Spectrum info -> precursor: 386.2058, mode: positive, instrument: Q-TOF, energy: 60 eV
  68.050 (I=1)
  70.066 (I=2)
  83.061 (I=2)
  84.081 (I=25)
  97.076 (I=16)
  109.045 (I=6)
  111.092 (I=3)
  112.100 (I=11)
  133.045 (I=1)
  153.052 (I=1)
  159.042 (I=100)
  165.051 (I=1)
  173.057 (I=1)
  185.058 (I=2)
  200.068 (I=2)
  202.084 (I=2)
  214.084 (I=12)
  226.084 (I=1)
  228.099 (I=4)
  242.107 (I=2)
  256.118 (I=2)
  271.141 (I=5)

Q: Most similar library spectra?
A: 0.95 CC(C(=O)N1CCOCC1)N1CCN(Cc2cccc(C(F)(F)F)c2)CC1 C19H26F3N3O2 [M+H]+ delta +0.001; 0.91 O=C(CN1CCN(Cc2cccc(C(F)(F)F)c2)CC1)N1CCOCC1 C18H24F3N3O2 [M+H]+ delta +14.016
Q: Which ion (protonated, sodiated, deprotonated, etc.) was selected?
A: [M+H]+
Q: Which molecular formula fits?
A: C19H26F3N3O2
Q: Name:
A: 1-(morpholin-4-yl)-2-(4-{[4-(trifluoromethyl)phenyl]methyl}piperazin-1-yl)propan-1-one
Q: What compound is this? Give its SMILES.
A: CC(C(=O)N1CCOCC1)N1CCN(Cc2ccc(C(F)(F)F)cc2)CC1
